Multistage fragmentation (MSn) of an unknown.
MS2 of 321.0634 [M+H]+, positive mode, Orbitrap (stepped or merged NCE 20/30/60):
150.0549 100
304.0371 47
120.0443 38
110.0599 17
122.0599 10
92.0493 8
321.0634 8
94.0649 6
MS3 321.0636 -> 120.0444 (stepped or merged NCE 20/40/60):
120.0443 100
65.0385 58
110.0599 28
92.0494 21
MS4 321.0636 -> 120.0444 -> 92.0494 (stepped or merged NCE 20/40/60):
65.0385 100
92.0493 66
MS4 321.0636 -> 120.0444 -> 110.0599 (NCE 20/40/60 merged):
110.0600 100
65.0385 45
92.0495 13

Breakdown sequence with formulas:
C15H14ClN2O4+ -(C8H8ClNO3)-> C7H6NO+ -(CO)-> C6H6N+
- Which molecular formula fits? C15H13ClN2O4
- What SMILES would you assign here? c1(OCc2ncccc2C(=O)OC)ccc(Cl)cc1C(N)=O
